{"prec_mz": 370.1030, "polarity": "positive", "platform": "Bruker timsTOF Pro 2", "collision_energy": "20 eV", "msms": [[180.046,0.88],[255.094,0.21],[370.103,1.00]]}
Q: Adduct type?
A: [M+H]+
Q: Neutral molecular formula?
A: C19H16FN3O2S
Q: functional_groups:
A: amide, benzene ring, thiazole, aryl fluoride
Q: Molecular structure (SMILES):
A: CC(=O)Nc1ccc(F)c(C(=O)N(c2ccccc2)c2nc(C)cs2)c1
Q: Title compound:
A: 5-acetamido-2-fluoro-N-(4-methyl-1,3-thiazol-2-yl)-N-phenylbenzamide
